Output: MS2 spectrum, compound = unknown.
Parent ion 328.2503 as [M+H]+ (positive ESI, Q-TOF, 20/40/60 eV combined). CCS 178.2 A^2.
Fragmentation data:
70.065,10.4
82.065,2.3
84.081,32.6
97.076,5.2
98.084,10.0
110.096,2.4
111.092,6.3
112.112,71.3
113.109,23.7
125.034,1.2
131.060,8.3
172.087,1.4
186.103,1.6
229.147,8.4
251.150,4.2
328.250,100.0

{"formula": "C19H29N5", "smiles": "CN1CCCC1CCN1CCN(Cc2nc3ccccc3[nH]2)CC1"}
